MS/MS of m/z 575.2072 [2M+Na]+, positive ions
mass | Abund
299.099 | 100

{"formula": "C12H15F3N2O2", "instrument": "Bruker timsTOF Pro 2", "collision_energy": "stepped 20/40/60 eV", "ccs": "223.9"}
